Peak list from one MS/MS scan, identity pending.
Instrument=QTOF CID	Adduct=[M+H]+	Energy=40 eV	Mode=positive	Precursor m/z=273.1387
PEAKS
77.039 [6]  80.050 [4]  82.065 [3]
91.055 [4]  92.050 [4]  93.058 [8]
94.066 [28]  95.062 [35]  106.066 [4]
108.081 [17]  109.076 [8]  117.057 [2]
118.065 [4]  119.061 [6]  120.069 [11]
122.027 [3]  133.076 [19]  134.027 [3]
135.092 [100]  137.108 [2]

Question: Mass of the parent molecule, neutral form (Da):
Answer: 272.1307
Question: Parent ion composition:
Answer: C11H21N4O2S+
Question: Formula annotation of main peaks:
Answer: 135.092 C8H11N2+, 133.076 C8H9N2+, 108.081 C7H10N+, 95.062 C5H7N2+, 94.066 C6H8N+
Question: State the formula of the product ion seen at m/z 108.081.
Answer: C7H10N+
Question: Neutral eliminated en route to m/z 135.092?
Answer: C3H10N2O2S
Question: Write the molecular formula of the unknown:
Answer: C11H20N4O2S
Question: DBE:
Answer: 4
Question: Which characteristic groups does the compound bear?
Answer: tertiary amine; sulfonamide; pyrrolidine; pyrazole
Question: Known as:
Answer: 3-[2-(1-methyl-1H-pyrazol-4-yl)pyrrolidin-1-yl]propane-1-sulfonamide
Question: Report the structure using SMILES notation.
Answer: Cn1cc(C2CCCN2CCCS(N)(=O)=O)cn1
